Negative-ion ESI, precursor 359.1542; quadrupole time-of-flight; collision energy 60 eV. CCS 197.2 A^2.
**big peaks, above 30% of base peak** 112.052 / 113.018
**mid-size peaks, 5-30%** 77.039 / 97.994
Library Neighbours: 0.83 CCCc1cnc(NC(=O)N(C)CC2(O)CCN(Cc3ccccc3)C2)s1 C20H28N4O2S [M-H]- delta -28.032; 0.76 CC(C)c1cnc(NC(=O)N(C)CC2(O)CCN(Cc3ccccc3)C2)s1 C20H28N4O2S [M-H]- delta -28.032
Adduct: [M-H]-
Candidate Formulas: C10H28N6O4S2 (+0.4 ppm), C18H24N4O2S (-1.4 ppm), C18H29FO2S2 (+6.0 ppm), C17H26ClF5 (-7.9 ppm); 76 CHNOPSFCl formulas within 10 ppm
Formula: C18H24N4O2S
Fragments: 113.018 C4H5N2S-; 97.994 C3H2N2S-; 77.039 C6H5-
Name: 3-[(1-benzyl-3-hydroxypyrrolidin-3-yl)methyl]-3-methyl-1-(5-methyl-1,3-thiazol-2-yl)urea
Smiles: O=C(Nc1ncc(C)s1)N(C)CC1(O)CCN(Cc2ccccc2)C1
